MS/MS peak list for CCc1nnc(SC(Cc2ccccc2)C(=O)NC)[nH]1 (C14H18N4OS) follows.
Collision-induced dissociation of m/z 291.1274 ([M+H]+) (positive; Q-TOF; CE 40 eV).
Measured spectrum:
strong (>30%): 91.0546 130.0438 135.0267 232.0908
medium (5-30%): 103.0545 105.0703 134.0970
CCS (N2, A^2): 165.7
